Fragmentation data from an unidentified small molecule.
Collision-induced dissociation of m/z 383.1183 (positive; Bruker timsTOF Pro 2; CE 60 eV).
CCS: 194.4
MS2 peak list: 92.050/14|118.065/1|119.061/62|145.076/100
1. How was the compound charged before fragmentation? [M+H]+
2. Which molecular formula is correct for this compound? C19H18N4O3S
3. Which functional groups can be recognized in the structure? ester; pyridine; thiophene; imidazole; pyrimidine
4. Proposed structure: CCOC(=O)c1sc2ncn(Cc3cn4cccc(C)c4n3)c(=O)c2c1C
